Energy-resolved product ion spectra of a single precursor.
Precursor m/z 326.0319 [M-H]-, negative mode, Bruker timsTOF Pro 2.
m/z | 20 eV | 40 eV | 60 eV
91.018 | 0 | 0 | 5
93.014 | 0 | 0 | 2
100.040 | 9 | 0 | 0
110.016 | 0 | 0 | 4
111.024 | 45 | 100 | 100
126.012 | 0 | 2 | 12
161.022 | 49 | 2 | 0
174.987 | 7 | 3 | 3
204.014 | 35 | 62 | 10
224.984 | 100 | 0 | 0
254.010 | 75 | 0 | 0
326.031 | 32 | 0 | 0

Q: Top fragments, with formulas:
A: 254.010 C8H7F3NO3S-; 224.984 C7H4F3O3S-; 204.014 C7H7FNO3S-; 161.022 C7H4F3O-
Q: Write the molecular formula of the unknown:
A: C11H12F3NO5S
Q: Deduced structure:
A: CC(C(=O)O)N(C)S(=O)(=O)c1cc(F)ccc1OC(F)F
